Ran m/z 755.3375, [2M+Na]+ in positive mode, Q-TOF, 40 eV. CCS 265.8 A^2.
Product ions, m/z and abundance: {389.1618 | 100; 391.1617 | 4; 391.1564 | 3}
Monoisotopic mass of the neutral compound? 366.1726
Determine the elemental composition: C17H26N4O3S
What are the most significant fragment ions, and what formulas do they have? 389.1618 C17H26N4NaO3S+
